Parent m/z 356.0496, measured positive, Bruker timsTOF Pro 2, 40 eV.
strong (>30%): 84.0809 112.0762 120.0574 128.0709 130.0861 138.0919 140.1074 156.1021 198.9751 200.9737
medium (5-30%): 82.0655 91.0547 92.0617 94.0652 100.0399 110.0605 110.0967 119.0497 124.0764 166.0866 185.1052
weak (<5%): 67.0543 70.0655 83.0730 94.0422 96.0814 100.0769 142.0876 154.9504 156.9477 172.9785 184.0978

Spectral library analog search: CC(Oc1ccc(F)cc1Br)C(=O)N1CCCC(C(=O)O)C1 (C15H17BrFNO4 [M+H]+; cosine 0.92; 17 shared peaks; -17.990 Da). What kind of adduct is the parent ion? [M+H]+. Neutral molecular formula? C15H18BrNO4. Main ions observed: 156.1021 C8H14NO2+, 140.1074 C8H14NO+, 128.0709 C6H10NO2+, 120.0574 C8H8O+, 112.0762 C6H10NO+. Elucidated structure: CC(Oc1ccccc1Br)C(=O)N1CCCC(C(=O)O)C1.
